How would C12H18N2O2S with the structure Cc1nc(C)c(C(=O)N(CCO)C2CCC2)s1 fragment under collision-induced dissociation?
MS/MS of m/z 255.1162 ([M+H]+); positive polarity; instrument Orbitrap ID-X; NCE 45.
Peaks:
Peak	peak_mz	rel_int	ion
1	255.116	6	C12H19N2O2S+
2	227.085	19	C10H15N2O2S+
3	201.069	4	C8H13N2O2S+
4	156.048	9
5	142.032	2	C6H8NOS+
6	140.016	77	C6H6NOS+
7	138.037	2
8	116.107	3	C6H14NO+
9	114.037	100	C5H8NS+
10	112.021	15	C5H6NS+
11	88.075	7	C4H10NO+
12	88.039	3	C3H6NO2+
13	74.060	3	C3H8NO+
14	73.010	14
15	70.995	19
16	70.065	9	C4H8N+
17	55.054	33	C4H7+
18	44.979	3
19	44.049	3	C2H6N+
